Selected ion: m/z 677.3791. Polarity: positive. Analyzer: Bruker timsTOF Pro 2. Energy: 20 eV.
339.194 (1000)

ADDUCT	[2M+H]+
NEUTRAL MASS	338.1855
FORMULA	C18H22N6O
PRECURSOR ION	C36H45N12O2+
